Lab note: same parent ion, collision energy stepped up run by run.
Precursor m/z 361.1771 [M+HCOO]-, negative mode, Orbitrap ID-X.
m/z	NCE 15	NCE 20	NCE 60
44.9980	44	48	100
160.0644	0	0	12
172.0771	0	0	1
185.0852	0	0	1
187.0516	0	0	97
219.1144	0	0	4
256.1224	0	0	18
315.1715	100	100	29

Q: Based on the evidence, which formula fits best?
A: C18H24N2O3
Q: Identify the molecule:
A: N-[1-(2-METHOXYETHYL)-2-OXO-1,2,3,4-TETRAHYDROQUINOLIN-6-YL]CYCLOPENTANECARBOXAMIDE
Q: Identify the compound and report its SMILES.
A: COCCN1C(=O)CCc2cc(NC(=O)C3CCCC3)ccc21
